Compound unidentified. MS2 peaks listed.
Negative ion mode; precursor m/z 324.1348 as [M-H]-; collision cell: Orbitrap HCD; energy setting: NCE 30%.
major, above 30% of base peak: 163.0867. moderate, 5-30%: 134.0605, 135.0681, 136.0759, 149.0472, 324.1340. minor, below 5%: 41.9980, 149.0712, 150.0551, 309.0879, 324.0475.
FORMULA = C18H19N3O3
SMILES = CC(=O)c1ccc(NC(=O)Cn2nc3c(cc2=O)CCCC3)cc1
